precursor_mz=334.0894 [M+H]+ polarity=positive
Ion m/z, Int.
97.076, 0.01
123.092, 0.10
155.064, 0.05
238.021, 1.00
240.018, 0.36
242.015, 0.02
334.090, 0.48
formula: C15H16ClN5S
fragments: 238.021 C10H9ClN3S+; 155.064 C7H11N2S+; 123.092 C7H11N2+
smiles: Cc1cc(C)n(CCSc2nnc(-c3ccc(Cl)cc3)[nH]2)n1
instrument: Bruker timsTOF Pro 2
collision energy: 20 eV
ccs: 176.9
